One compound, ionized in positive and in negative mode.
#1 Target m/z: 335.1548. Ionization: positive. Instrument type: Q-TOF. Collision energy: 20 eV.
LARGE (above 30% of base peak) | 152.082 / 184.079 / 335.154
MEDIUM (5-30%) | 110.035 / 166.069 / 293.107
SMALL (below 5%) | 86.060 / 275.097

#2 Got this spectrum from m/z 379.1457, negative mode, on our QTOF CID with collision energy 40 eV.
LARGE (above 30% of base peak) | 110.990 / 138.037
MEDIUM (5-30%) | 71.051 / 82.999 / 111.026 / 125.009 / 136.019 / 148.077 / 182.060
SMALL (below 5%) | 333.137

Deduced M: 334.1475 from 335.1548 as [M+H]+, 334.1475 from 379.1457 as [M+HCOO]-.
Composition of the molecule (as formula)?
C16H22N4O2S
Peak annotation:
from the [M+HCOO]- precursor, 333.137 C16H21N4O2S-, 138.037 C7H8NS-, 110.990 C5H3OS-, 71.051 C4H7O-
Output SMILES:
CC1CN(C(=O)Nc2cnn(C(C)C)c2)CC(c2ccsc2)O1
